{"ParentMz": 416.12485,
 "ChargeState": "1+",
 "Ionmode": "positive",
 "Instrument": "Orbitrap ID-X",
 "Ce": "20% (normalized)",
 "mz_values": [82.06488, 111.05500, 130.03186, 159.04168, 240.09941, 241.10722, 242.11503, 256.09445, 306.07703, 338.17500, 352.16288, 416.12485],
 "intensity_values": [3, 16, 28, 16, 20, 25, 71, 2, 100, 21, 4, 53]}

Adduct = [M+H]+
Formula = C18H20F3N3O3S
Smiles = Cc1ccc(OCC2CCN(S(=O)(=O)Cc3cccc(C(F)(F)F)c3)C2)nn1
